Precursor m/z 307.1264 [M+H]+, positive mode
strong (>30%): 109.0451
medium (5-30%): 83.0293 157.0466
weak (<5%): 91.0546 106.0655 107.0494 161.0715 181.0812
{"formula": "C16H16F2N2O2", "diagnostic_ions": "91.0546 = benzyl/tropylium", "groups": "amide; aniline nitrogen; benzene ring", "name": "5-({[2-(difluoromethoxy)phenyl]methyl}amino)-2-methylbenzamide", "smiles": "Cc1ccc(NCc2ccccc2OC(F)F)cc1C(N)=O", "instrument": "Bruker timsTOF Pro 2", "collision_energy": "40 eV", "ccs": "170.4"}
